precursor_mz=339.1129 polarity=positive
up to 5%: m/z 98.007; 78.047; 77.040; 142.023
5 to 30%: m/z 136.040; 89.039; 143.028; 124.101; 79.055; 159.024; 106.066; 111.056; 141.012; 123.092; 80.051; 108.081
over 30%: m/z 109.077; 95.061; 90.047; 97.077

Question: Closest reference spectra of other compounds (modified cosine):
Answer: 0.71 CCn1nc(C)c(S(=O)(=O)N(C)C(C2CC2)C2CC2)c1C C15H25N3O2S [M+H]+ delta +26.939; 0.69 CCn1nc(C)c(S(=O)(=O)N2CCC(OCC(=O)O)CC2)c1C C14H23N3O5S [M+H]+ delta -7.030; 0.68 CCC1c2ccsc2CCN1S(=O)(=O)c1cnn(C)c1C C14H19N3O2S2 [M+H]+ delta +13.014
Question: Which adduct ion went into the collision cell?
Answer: [M+H]+
Question: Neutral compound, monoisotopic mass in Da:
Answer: 338.1049
Question: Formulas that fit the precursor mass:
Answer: C13H16FN6O2P (0.0 ppm), C14H18N4O4S (+2.2 ppm), C10H20F2O10 (+9.4 ppm); 82 CHNOPSFCl formulas within 10 ppm
Question: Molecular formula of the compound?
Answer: C14H18N4O4S
Question: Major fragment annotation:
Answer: 136.040 C7H6NO2+, 109.077 C6H9N2+, 97.077 C5H9N2+, 95.061 C5H7N2+, 90.047 C7H6+
Question: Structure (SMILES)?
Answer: CCn1nc(C)c(S(=O)(=O)NCc2cccc([N+](=O)[O-])c2)c1C
Question: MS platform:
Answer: Bruker timsTOF Pro 2
Question: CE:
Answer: 60 eV
Question: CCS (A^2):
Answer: 168.7
